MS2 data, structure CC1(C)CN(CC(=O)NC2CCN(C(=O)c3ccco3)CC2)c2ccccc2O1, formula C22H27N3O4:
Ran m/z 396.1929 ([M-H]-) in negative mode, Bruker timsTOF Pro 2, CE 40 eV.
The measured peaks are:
strong (>30%): 107.0378 [C6H5NO-] 120.0454 [C7H6NO-] 121.0523 160.0761 [C10H10NO-] 176.1072 [C11H14NO-] 202.0891 [C12H12NO2-] 235.1091 [C12H15N2O3-] 396.1925 [C22H26N3O4-]
medium (5-30%): 110.0242 [C5H4NO2-] 112.0769 [C6H10NO-] 118.0295 [C7H4NO-] 187.0623 [C11H9NO2-] 193.0980 [C10H13N2O2-] 202.0838 235.1159 341.1380 [C18H19N3O4-]
weak (<5%): 134.0588
CCS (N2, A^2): 204.0
